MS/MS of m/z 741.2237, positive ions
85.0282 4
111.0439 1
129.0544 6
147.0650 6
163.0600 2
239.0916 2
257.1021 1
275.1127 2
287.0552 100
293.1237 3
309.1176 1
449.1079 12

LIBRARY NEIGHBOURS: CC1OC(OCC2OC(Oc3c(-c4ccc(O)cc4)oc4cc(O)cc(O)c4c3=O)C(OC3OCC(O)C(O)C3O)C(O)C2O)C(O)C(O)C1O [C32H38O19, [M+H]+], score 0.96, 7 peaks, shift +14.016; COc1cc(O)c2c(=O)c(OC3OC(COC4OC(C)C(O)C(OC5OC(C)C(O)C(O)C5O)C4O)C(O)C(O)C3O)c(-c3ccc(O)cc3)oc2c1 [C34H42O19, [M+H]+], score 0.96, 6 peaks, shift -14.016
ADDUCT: [M+H]+
FORMULA: C33H40O19
FRAGMENTS: 449.1079 C21H21O11+; 287.0552 C15H11O6+; 129.0544 C6H9O3+
CLASS: Phenylpropanoids and polyketides > Flavonoids > Flavonoid glycosides
NP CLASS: Shikimates and Phenylpropanoids > Flavonoids > Flavonols
GROUPS: phenol, alcohol, glycoside, benzene ring
SMILES: CC1OC(OCC2OC(Oc3c(-c4ccc(O)cc4)oc4cc(O)cc(O)c4c3=O)C(OC3OC(C)C(O)C(O)C3O)C(O)C2O)C(O)C(O)C1O
NAME: Clitorin
REPORTED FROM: Lysimachia nummularia, Lysimachia fortunei, among others
INSTRUMENT: Orbitrap ID-X
COLLISION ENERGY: 15% (normalized)
